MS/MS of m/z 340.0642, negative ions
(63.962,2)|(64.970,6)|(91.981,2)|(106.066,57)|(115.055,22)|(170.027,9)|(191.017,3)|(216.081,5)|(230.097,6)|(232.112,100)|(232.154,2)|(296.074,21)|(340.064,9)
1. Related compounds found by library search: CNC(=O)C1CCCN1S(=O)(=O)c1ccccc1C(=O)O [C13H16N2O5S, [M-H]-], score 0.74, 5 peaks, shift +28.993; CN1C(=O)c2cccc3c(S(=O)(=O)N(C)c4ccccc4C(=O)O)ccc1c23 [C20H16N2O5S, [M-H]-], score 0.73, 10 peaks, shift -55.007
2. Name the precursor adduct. [M-H]-
3. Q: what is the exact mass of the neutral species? 341.0722
4. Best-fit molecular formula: C18H15NO4S
5. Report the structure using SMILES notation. CN(c1ccccc1C(=O)O)S(=O)(=O)c1cccc2ccccc12
6. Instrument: Orbitrap ID-X
7. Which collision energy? stepped or merged NCE 20/30/60
